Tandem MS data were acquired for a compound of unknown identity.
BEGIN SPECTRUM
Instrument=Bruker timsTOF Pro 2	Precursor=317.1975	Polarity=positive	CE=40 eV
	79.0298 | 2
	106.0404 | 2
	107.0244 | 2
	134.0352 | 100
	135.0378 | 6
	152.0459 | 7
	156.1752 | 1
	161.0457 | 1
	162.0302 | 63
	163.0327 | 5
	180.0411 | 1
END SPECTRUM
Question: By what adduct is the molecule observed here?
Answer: [M+H]+
Question: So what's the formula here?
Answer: C17H24N4O2
Question: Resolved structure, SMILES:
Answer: CC(C)CC1CCCCCN1C(=O)c1ccc2[nH]c(=O)[nH]c2n1
